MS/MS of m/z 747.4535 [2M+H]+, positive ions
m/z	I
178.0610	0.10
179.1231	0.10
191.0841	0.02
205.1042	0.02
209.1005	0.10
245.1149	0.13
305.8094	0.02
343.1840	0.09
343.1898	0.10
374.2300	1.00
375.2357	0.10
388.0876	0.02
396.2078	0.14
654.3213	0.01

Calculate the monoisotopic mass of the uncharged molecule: 373.2226. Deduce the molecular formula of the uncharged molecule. C18H27N7O2. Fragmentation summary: 374.2300 C18H28N7O2+; 245.1149 C11H13N6O+; 178.0610 C8H8N3O2+. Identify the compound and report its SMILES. CCC(CC)n1nc(C(=O)N2Cc3nnc(C)n3CC2C(=O)NC)cc1C. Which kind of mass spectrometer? Bruker timsTOF Pro 2. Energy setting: 20/40/60 eV combined. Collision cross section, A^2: 278.6.
